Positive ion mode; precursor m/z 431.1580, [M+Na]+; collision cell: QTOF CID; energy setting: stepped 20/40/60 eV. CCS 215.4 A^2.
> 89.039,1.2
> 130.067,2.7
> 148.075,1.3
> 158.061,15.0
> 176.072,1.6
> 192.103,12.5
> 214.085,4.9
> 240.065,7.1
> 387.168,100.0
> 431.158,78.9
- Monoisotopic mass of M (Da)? 408.1685
- So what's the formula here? C23H24N2O5
- Peak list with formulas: 387.168 C22H24N2NaO3+, 240.065 C14H10NO3+, 214.085 C11H13NNaO2+, 192.103 C11H14NO2+, 158.061 C10H8NO+
- Predicted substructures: carboxylic acid; amide; methoxy; benzene ring; indole
- Deduced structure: COc1cc2c(cc1OC)C(CC(=O)O)N(C(=O)c1cc3ccccc3n1C)CC2
- Compound: 2-[6,7-dimethoxy-2-(1-methyl-1H-indole-2-carbonyl)-1,2,3,4-tetrahydroisoquinolin-1-yl]acetic acid
